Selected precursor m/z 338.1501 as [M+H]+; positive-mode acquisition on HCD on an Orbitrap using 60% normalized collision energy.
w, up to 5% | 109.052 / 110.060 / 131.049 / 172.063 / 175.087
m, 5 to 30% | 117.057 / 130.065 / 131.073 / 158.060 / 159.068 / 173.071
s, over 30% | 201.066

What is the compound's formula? C19H19N3O3. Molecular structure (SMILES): n1cc(CNC(=O)Nc2ccccc2OCC)ccc1-c1ccco1.
